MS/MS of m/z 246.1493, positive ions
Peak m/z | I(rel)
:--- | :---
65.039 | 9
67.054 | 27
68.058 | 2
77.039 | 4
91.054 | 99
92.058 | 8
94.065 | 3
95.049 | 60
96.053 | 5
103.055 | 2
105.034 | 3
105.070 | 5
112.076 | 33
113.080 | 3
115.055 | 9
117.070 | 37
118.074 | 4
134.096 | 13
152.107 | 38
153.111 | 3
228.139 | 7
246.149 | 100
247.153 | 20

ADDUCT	[M+H-H2O]+
FORMULA	C15H21NO3
DIAGNOSTIC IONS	91.054 = benzyl/tropylium, 77.039 = phenyl
GROUPS	amide, alcohol, benzene ring
SMILES	CC1(O)CC(C(=O)NC(CO)Cc2ccccc2)C1
INSTRUMENT	Bruker timsTOF Pro 2
COLLISION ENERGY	20/40/60 eV combined
CCS	154.9
